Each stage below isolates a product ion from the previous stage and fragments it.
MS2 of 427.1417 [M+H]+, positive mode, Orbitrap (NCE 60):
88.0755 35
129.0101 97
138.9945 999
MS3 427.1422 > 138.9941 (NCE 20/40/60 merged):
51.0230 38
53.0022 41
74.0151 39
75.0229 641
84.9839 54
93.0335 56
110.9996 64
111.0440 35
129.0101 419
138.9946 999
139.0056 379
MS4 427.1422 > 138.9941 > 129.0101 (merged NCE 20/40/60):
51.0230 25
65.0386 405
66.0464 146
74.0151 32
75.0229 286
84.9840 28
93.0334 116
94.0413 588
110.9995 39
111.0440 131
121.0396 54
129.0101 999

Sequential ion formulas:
C23H24ClN2O4+ -(C16H20N2O3)-> C7H4ClO+
{"formula": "C23H23ClN2O4", "smiles": "c1cc2c(cc1OC)c(CC(=O)N1CCOCC1)c(C)n2C(=O)c1ccc(Cl)cc1"}
